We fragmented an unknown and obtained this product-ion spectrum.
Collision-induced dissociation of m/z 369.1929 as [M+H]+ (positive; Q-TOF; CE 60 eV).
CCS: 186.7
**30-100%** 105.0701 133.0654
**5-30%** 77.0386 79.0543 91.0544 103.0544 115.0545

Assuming [M+H]+, what neutral mass results? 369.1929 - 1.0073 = 368.1856 Da.
Formula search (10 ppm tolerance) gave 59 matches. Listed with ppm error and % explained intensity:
C13H24N10OS +0.3 ppm, 100%
C20H24N4O3 +2.1 ppm, 100%
C20H32O2S2 +3.4 ppm, 100%
C18H21FN8 -4.6 ppm, 100%
C19H28O7 +5.8 ppm, 100%
Candidates C20H24N4O3 and C19H28O7 share identical fragment coverage; final call C20H24N4O3 (+2.1 ppm, RDBE 11).
Taking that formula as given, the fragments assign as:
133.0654 C9H9O+, loss of C11H16N4O2
115.0545 C9H7+, loss of C11H18N4O3
105.0701 C8H9+, loss of C12H16N4O3
103.0544 C8H7+, loss of C12H18N4O3
91.0544 C7H7+, loss of C13H18N4O3; benzyl/tropylium
79.0543 C6H7+, loss of C14H18N4O3
77.0386 C6H5+, loss of C14H20N4O3; phenyl
Bond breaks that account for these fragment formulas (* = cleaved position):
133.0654 *C1OCCc2ccccc21
105.0701 *CCc1ccccc1*
103.0544 *CCc1ccccc1*
91.0544 *Cc1ccccc1*
The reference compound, n1[nH]c(C2CC(OC)CN2C(=O)C2OCCc3ccccc32)nc1C1CC1, has the formula C20H24N4O3.
